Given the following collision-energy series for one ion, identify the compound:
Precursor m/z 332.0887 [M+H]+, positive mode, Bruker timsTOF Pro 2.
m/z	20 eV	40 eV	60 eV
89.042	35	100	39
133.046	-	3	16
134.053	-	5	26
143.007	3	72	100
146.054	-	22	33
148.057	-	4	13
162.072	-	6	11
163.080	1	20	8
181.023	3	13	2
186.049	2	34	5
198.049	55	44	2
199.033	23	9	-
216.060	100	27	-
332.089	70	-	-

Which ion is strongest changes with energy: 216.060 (C10H12ClFNO+) at the low end, 143.007 (C7H5ClF+) at the high end.
{"fragments": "216.060 C10H12ClFNO+; 199.033 C10H9ClFO+; 198.049 C10H10ClFN+; 186.049 C9H10ClFN+; 181.023 C10H7ClF+; 162.072 C10H9FN+; 148.057 C9H7FN+; 146.054 C10H7F+", "formula": "C15H19ClFNO2S", "smiles": "CCC(SC)C(=O)NC1CCOC1c1ccc(Cl)c(F)c1"}
